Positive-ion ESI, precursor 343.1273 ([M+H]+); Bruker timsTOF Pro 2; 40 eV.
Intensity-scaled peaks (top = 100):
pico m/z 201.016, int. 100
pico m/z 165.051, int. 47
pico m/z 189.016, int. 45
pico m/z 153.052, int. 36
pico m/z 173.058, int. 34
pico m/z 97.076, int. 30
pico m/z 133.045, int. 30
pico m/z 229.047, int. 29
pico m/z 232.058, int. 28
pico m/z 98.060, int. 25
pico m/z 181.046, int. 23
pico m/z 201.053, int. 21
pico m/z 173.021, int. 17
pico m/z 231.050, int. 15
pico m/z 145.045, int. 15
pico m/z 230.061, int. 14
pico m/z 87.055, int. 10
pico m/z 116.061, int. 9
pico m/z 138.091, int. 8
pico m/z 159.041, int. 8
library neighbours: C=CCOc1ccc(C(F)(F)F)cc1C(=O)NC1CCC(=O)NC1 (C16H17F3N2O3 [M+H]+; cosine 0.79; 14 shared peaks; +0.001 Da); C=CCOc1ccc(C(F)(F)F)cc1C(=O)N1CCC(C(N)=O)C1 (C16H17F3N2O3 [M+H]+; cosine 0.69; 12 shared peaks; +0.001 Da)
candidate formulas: C16H17F3N2O3 (+2.6 ppm), C14H28ClO3PS (+4.4 ppm), C16H23O6P (-9.4 ppm); 78 CHNOPSFCl formulas within 10 ppm
formula: C16H17F3N2O3
fragments: 201.016 C9H4F3O2+; 189.016 C8H4F3O2+; 173.058 C9H8F3+; 165.051 C10H7F2+; 153.052 C9H7F2+
smiles: C=CCOc1ccc(C(F)(F)F)cc1C(=O)N1CCNC(=O)CC1
